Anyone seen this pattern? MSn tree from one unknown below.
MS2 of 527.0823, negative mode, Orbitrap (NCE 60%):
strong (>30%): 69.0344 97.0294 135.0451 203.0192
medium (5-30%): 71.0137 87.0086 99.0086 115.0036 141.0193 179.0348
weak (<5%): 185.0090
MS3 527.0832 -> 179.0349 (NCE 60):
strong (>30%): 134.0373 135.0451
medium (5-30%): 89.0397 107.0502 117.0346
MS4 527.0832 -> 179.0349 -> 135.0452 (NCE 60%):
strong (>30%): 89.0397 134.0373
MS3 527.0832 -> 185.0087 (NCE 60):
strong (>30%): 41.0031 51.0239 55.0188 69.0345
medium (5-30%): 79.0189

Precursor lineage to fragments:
C25H19O13- -(C16H12O9)-> C9H7O4- -(CO2)-> C8H7O2-
C25H19O13- -(C18H14O7)-> C7H5O6-
What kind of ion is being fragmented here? [M-H]-. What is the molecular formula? C25H20O13. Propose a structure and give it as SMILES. c1(O)ccc(C=CC(=O)OC2C=C(C(=O)O)OC(C(=O)O)C2OC(=O)C=Cc2ccc(O)c(O)c2)cc1O. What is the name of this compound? (2S,3R,4R)-3,4-bis[[(E)-3-(3,4-dihydroxyphenyl)prop-2-enoyl]oxy]-3,4-dihydro-2H-pyran-2,6-dicarboxylic acid. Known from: Ipomoea batatas.
